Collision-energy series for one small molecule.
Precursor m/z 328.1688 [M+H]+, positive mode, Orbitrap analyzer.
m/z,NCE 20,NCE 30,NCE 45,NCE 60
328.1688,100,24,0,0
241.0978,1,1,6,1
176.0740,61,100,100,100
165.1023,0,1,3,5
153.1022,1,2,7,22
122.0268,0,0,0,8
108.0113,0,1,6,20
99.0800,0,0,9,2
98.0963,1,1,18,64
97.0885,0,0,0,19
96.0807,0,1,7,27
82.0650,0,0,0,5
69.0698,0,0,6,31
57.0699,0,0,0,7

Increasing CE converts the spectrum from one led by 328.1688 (C15H26N3O3S+) to one led by 176.0740 (C7H14NO2S+).
1. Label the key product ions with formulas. 176.0740 C7H14NO2S+; 153.1022 C8H13N2O+; 108.0113 C2H6NO2S+; 98.0963 C6H12N+; 97.0885 C6H11N+; 96.0807 C6H10N+; 69.0698 C5H9+
2. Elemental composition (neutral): C15H25N3O3S
3. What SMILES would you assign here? CC(C)(C)c1ccc(=O)n(CC2CCN(S(C)(=O)=O)CC2)n1
